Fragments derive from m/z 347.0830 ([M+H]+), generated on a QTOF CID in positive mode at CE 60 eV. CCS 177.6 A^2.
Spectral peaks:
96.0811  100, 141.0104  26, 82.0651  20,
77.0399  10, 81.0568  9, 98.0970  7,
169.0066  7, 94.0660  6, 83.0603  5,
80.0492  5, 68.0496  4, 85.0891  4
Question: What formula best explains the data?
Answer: C14H19ClN2O4S
Question: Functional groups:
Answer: carboxylic acid, tertiary amine, sulfonamide, benzene ring, pyrrolidine, aryl chloride
Question: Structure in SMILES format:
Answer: Cc1c(Cl)cc(C(=O)O)cc1S(=O)(=O)NCC1CCN(C)C1
